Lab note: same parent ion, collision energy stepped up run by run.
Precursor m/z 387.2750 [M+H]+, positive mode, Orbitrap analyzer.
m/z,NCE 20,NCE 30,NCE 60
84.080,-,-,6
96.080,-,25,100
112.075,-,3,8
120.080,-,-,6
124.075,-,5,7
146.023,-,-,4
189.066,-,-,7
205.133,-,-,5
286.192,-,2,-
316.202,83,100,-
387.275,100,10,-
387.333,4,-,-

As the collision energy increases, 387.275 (C22H35N4O2+) gives way to 96.080 (C6H10N+) as the dominant ion.
Annotate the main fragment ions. 316.202 C18H26N3O2+, 96.080 C6H10N+
So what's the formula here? C22H34N4O2
Assigned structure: CCN(CC)C(=O)c1cccc(NC(=O)CN2CCCC(N3CCCC3)C2)c1
